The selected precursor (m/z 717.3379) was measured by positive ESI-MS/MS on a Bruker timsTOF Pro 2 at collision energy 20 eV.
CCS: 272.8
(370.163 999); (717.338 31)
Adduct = [2M+Na]+
Neutral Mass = 347.1733
Formula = C19H25NO5
Fragments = 370.163 C19H25NNaO5+
